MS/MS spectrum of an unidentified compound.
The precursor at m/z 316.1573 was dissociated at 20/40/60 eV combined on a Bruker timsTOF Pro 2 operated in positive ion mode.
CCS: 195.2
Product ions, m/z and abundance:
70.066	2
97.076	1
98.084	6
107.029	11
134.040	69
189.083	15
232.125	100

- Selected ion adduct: [M+H]+
- Proposed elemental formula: C16H18FN5O
- What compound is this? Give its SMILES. Cc1noc(C2CN(Cc3ccc(F)c(C#N)c3)CCN2C)n1
